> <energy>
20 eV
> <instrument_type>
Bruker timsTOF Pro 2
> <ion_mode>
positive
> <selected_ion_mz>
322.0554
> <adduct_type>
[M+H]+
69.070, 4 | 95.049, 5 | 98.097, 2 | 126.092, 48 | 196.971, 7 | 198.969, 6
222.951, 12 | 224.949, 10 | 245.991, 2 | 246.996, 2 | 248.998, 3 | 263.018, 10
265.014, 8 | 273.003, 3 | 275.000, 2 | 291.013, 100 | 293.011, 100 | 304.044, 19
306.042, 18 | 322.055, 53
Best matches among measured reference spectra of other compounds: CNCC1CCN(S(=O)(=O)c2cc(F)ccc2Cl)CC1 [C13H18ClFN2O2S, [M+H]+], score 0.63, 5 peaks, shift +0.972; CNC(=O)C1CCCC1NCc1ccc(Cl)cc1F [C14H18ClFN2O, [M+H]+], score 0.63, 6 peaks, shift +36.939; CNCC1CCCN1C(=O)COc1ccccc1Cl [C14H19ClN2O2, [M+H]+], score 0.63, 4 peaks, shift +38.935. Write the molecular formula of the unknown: C14H16BrN3O. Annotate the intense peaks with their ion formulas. 304.044 C14H15BrN3+; 291.013 C13H12BrN2O+; 273.003 C13H10BrN2+; 263.018 C12H12BrN2+; 196.971 C7H6BrN2+; 126.092 C7H12NO+; 95.049 C6H7O+; 69.070 C5H9+. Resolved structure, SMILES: CNC(=O)C1CCCC1Nc1ccc(Br)cc1C#N.
